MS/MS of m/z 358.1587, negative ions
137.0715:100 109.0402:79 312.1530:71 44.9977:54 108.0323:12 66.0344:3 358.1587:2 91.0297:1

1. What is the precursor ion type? [M+HCOO]-
2. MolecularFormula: C15H21F2N3O2
3. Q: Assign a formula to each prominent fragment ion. 312.1530 C15H20F2N3O2-; 137.0715 C7H9N2O-; 109.0402 C5H5N2O-
4. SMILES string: CCOc1cccc(NC(=O)NC2(C)CCC(F)(F)CC2)n1
5. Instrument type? Orbitrap ID-X
6. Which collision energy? merged NCE 15/20/60
